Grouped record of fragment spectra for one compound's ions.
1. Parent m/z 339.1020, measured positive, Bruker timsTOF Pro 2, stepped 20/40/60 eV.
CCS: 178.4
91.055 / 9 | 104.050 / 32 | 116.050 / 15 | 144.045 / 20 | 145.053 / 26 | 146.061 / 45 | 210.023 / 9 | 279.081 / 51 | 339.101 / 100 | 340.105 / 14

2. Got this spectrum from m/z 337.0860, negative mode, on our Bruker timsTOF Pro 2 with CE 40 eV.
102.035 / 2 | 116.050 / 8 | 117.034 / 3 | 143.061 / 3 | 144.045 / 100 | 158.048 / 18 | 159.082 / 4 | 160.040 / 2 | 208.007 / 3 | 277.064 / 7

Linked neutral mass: 338.0947 from 339.1020 as [M+H]+; 338.0933 from 337.0860 as [M-H]-
{"formula": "C15H18N2O5S", "fragments": "from the [M+H]+ precursor, 279.081 C13H15N2O3S+, 146.061 C9H8NO+, 145.053 C9H7NO+, 144.045 C9H6NO+, 116.050 C8H6N+", "smiles": "COC(=O)C(NS(=O)(=O)c1cnc(-c2ccccc2)o1)C(C)C"}
